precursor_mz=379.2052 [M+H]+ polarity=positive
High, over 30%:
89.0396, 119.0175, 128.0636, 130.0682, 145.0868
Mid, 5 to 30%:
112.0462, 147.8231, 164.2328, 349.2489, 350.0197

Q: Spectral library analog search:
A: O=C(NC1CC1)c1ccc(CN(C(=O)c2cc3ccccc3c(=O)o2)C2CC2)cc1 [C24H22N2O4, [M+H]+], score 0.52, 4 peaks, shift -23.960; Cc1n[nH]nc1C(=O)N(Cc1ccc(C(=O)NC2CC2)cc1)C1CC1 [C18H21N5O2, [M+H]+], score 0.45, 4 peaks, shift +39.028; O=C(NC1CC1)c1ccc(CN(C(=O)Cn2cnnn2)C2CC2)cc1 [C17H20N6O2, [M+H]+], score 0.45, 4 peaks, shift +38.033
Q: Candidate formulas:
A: C20H30N2O3S (+0.6 ppm), C13H30N8OS2 (-1.3 ppm), C11H27N10O3P (-6.9 ppm); 60 CHNOPSFCl formulas within 10 ppm
Q: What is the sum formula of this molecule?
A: C20H30N2O3S
Q: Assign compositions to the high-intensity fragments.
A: 130.0682 C6H12NS+; 128.0636 C10H8+; 119.0175 C4H7O2S+; 89.0396 C7H5+
Q: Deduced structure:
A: CCN(Cc1ccc(C(=O)N(C2CC2)C2CCS(=O)(=O)C2)cc1)C(C)C
Q: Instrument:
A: Bruker timsTOF Pro 2
Q: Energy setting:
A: 60 eV
Q: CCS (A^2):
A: 186.6
